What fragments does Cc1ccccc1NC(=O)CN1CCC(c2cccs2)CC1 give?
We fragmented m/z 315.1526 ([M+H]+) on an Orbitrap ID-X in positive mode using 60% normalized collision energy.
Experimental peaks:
180.084; 41
159.091; 2
148.075; 11
138.091; 10
137.042; 12
134.060; 4
120.080; 20
109.010; 21
107.073; 4
97.010; 6
79.054; 3
70.065; 91
44.049; 100
42.034; 7
